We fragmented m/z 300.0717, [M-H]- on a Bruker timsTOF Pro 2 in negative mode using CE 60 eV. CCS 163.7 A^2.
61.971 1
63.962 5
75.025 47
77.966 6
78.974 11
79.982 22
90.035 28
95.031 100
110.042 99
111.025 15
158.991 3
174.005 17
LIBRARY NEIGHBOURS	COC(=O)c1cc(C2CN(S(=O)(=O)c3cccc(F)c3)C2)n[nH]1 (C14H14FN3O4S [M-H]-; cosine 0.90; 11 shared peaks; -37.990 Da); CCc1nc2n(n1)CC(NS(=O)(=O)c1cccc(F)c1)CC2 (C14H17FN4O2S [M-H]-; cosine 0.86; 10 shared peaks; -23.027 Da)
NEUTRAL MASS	301.0784
CANDIDATE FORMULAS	C13H16FNO4S (+1.9 ppm), C9H15N7OS2 (+3.4 ppm), C9H9F6N5 (+9.2 ppm), C10H18Cl2FN3O2 (+9.9 ppm); 42 CHNOPSFCl formulas within 10 ppm
FORMULA	C13H16FNO4S
FRAGMENTS	174.005 C6H5FNO2S-, 95.031 C6H4F-, 79.982 H2NO2S-, 78.974 HNO2S-, 77.966 NO2S-, 63.962 O2S-
GROUPS	carboxylic acid, sulfonamide, benzene ring, aryl fluoride
SMILES	O=C(O)C1(NS(=O)(=O)c2cccc(F)c2)CCCCC1
NAME	1-(3-fluorobenzenesulfonamido)cyclohexane-1-carboxylic acid
